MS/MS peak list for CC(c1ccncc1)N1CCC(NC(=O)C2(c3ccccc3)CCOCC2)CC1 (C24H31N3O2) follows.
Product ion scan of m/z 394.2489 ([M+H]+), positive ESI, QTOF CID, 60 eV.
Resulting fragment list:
>30% | 131.086 [C10H11+],117.070 [C9H9+],106.066 [C7H8N+],105.070 [C8H9+],103.055 [C8H7+],91.055 [C7H7+]
5-30% | 161.097 [C11H13O+],143.086 [C11H11+],128.063 [C10H8+],116.062 [C9H8+],115.055 [C9H7+],94.066 [C6H8N+],84.082 [C5H10N+],80.050 [C5H6N+],79.055 [C6H7+],78.035 [C5H4N+],77.039 [C6H5+]
<5% | 127.055 [C10H7+],83.050 [C5H7O+]
Ion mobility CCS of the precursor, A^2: 197.7
